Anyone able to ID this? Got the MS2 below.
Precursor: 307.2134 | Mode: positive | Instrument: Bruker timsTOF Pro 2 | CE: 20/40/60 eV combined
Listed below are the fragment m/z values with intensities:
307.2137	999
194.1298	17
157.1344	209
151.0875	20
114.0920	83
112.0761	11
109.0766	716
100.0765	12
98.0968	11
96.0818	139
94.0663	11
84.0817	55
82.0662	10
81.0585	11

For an [M+H]+ ion, the uncharged species has mass 307.2134 - 1.0073 = 306.2061 Da.
Even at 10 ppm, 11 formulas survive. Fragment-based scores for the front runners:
C9H26N10S -0.5 ppm, 97%
C16H26N4O2 +1.8 ppm, 100%
C11H27ClN8 +4.6 ppm, 44%
C9H23FN10O +6.8 ppm, 98%
C14H25F3N4 +9.8 ppm, 82%
Top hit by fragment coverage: C16H26N4O2 [+1.8 ppm, RDBE 6]
Sub-formulas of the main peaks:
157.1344 C8H17N2O+, loss of C8H10N2O
114.0920 C6H12NO+, loss of C10H15N3O
109.0766 C6H9N2+, loss of C10H18N2O2
96.0818 C6H10N+, loss of C10H17N3O2
84.0817 C5H10N+, loss of C11H17N3O2; tetrahydropyridinium (piperidine type)
Our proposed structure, Cc1c(CCC(=O)N2CCOC3CCN(C)CC32)cnn1C, matches the formula C16H26N4O2.
